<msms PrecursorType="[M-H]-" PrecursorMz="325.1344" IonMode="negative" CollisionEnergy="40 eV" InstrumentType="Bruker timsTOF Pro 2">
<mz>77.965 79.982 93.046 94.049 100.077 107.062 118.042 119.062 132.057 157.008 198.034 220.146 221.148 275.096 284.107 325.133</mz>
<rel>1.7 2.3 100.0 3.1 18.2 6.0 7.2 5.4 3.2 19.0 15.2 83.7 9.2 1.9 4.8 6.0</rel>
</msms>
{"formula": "C14H22N4O3S", "fragments": "220.146 C12H18N3O-, 157.008 C5H5N2O2S-, 93.046 C5H5N2-", "rdbe": "6", "smiles": "CC(C)(C)C(=O)N1CCN(c2ncccc2S(N)(=O)=O)CC1"}
